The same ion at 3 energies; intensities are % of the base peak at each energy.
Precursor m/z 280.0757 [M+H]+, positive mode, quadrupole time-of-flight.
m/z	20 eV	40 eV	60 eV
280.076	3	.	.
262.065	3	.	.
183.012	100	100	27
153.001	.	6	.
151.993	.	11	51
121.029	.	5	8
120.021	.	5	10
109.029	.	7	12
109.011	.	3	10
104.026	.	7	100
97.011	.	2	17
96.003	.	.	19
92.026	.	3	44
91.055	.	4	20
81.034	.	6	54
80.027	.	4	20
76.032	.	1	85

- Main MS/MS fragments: 183.012 C8H7O3S+; 109.011 C6H5S+; 97.011 C5H5S+; 96.003 C5H4S+; 76.032 C6H4+
- Predicted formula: C12H13N3O3S
- Suggested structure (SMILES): S(C)(=O)(=O)c1ccccc1C(=O)Nc1ccn(C)n1
